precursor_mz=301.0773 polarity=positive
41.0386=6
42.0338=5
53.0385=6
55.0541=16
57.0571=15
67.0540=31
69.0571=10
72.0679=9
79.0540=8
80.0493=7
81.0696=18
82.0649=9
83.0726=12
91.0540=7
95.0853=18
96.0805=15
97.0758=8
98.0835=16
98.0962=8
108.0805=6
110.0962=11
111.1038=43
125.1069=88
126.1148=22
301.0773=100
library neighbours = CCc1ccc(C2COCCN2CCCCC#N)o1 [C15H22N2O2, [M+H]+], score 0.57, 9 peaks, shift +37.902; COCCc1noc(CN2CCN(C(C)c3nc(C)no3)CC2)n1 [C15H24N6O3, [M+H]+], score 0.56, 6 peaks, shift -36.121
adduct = [M+H]+
neutral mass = 300.0699
candidate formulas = C13H17ClN2O2S (+0.3 ppm), C12H17N2O3PS (+0.9 ppm), C13H14ClF5 (-1.3 ppm); 28 CHNOPSFCl formulas within 5 ppm
formula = C13H17ClN2O2S
rdbe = 6
smiles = C1CCCCCC1=NNS(=O)(=O)c1ccc(Cl)cc1
instrument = Orbitrap ID-X, MSn scans merged into one pseudo-MS2
collision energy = NCE 20/30/40/60 merged
